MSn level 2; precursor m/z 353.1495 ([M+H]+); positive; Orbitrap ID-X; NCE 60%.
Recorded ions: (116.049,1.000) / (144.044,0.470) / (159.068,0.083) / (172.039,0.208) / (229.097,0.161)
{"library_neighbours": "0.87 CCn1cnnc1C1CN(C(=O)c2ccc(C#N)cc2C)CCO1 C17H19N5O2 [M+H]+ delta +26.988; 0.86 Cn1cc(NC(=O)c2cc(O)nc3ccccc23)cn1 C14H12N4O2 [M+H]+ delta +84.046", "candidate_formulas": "C20H20N2O4 (-0.2 ppm), C11H22FN6O4P (-0.6 ppm), C12H24N4O6S (+1.6 ppm), C14H25ClF4O3 (-1.7 ppm), C17H27ClF2OS (-4.8 ppm); 40 CHNOPSFCl formulas within 5 ppm", "formula": "C20H20N2O4", "fragments": "172.039 C10H6NO2+; 144.044 C9H6NO+; 116.049 C8H6N+", "groups": "amide; methoxy; benzene ring; pyridine", "smiles": "COc1ccccc1OCCN(C)C(=O)c1cc(=O)[nH]c2ccccc12", "name": "N-[2-(2-methoxyphenoxy)ethyl]-N-methyl-2-oxo-1,2-dihydroquinoline-4-carboxamide"}
